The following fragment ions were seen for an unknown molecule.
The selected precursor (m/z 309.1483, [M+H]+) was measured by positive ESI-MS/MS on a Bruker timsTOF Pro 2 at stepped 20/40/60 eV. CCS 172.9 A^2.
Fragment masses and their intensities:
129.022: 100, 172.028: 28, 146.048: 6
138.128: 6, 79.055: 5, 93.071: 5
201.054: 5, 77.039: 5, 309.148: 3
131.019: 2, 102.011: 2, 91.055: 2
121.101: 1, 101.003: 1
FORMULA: C15H21ClN4O
SMILES: c1(Cl)cn(C)nc1CNC(=O)N1CC(C2CC2)C1C1CC1
